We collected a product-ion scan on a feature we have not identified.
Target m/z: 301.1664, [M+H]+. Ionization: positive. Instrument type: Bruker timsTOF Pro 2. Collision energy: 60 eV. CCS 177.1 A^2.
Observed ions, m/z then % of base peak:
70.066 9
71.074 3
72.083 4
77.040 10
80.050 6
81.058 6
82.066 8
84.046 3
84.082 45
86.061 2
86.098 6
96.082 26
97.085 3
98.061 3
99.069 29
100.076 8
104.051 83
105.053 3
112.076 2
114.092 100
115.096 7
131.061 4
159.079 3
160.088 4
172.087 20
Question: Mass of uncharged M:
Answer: 300.1586
Question: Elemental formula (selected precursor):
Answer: C16H21N4O2+
Question: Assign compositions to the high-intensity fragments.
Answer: 114.092 C6H12NO+, 96.082 C6H10N+, 84.082 C5H10N+
Question: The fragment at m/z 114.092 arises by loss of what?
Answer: C10H9N3O
Question: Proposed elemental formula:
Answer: C16H20N4O2
Question: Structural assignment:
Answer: Cc1nc(-c2ccccc2)n(CC(=O)N2CCOC(C)C2)n1
